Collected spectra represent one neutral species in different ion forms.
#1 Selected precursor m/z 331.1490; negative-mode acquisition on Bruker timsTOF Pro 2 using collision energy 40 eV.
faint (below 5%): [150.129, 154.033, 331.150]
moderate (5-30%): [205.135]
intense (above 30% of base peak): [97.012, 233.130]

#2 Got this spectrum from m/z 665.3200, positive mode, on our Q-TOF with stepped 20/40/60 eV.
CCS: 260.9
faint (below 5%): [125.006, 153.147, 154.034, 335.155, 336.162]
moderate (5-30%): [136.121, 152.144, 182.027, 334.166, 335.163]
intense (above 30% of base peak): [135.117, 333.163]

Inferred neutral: 332.1563 from 331.1490 as [M-H]-, 332.1564 from 665.3200 as [2M+H]+
FORMULA: C18H24N2O2S
FRAGMENTS: from the [M-H]- precursor, 233.130 C13H17N2O2-, 205.135 C12H17N2O-, 97.012 C5H5S-
NAME: N-(adamantan-1-yl)-2-[(5-methylthiophen-2-yl)formamido]acetamide
SMILES: Cc1ccc(C(=O)NCC(=O)NC23CC4CC(CC(C4)C2)C3)s1
